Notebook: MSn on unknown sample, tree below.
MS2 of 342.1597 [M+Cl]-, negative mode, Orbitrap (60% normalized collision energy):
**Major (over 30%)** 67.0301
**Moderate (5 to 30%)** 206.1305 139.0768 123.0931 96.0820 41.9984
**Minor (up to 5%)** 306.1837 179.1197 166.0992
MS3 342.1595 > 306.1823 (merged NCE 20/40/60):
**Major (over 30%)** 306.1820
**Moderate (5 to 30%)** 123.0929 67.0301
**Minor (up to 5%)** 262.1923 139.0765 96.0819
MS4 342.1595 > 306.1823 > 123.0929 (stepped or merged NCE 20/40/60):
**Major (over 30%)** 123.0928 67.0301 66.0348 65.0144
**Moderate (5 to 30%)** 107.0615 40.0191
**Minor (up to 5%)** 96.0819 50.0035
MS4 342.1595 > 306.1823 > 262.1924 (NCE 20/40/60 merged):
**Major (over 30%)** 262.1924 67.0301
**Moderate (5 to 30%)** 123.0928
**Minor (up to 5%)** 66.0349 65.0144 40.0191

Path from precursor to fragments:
C16H25ClN3O3- -(ClH)-> C16H24N3O3- -(C9H13NO3)-> C7H11N2-
C16H25ClN3O3- -(ClH)-> C16H24N3O3- -(CO2)-> C15H24N3O-
Formula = C16H25N3O3
Smiles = CC(C)(C)n1cc(C(=O)NC2(C(=O)O)CCCCCC2)cn1
